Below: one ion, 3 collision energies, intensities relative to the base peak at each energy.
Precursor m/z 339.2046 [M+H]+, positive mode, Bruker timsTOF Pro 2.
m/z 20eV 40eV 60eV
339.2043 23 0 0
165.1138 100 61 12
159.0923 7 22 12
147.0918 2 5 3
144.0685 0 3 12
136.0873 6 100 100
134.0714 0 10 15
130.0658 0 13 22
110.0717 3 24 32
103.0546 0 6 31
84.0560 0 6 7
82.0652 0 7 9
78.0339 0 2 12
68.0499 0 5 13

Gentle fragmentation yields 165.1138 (C8H13N4+) as the main ion, while stronger fragmentation makes 136.0873 (C7H10N3+) the main ion.
Identify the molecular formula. C17H22N8. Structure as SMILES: Cc1nc2n(n1)CC(NCc1nnnn1-c1c(C)cccc1C)CC2.
